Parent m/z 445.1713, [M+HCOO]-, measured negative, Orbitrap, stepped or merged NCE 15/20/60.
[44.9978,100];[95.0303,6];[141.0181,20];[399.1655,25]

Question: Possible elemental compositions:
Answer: C21H25FN4OS (-0.5 ppm), C13H29FN6O3S2 (+1.1 ppm), C15H28Cl2F2N6 (+2.6 ppm), C15H27ClF6N2O (+3.7 ppm); 56 CHNOPSFCl formulas within 5 ppm
Question: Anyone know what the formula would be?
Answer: C21H25FN4OS
Question: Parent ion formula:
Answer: C22H26FN4O3S-
Question: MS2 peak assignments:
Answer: 399.1655 C21H24FN4OS-, 141.0181 C7H6FS-, 95.0303 C6H4F-
Question: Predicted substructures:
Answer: amide, thioether, benzene ring, piperidine, aryl fluoride
Question: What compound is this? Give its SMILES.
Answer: O=C(CSc1ccc(F)cc1)NC1CCN(c2cc3c(nn2)CCCC3)CC1
